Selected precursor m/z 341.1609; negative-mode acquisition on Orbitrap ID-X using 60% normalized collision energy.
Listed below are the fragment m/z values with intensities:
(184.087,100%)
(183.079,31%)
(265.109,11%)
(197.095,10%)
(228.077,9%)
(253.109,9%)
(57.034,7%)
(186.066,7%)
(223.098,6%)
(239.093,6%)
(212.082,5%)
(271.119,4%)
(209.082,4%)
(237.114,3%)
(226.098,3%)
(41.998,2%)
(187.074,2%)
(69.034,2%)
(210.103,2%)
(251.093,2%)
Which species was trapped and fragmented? [M-H]-
Write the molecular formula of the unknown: C18H22N4O3
Which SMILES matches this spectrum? O=C(c1ccc(-c2n[nH]c(C3CC3)n2)cc1)N1CCOCC1CCO
